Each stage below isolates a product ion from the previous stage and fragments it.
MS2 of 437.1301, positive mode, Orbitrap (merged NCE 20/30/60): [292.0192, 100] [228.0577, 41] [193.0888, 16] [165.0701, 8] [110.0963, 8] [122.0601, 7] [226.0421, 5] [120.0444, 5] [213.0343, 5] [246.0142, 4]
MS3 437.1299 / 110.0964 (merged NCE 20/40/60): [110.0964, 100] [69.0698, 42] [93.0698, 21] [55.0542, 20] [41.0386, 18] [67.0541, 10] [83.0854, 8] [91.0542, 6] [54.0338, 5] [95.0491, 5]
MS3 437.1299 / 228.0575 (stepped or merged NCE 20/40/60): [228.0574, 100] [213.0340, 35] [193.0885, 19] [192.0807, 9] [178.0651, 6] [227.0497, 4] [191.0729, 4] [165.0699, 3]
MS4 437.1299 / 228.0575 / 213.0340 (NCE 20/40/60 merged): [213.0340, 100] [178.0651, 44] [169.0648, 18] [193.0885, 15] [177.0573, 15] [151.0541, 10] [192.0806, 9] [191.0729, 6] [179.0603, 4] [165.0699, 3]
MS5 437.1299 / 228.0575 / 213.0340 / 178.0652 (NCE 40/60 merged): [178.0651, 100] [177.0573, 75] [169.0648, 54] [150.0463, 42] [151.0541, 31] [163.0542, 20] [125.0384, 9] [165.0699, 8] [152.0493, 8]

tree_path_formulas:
C21H26ClN2O4S+, minus C14H14ClNO4S gives C7H12N+
C21H26ClN2O4S+, minus C7H15NO4S gives C14H11ClN+, minus CH3 gives C13H8ClN+, minus Cl gives C13H8N+
adduct: [M+H]+
formula: C21H25ClN2O4S
name: Tianeptine
smiles: CN1c2ccccc2C(NCCCCCCC(=O)O)c2ccc(Cl)cc2S1(=O)=O
